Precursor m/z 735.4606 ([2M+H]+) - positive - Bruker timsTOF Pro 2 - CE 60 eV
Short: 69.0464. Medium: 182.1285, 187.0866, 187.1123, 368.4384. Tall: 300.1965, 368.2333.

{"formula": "C22H29N3O2", "smiles": "O=C(CCCc1ccc(C2CC2)cc1)NC1CC(Cn2ccnc2)CC1O"}
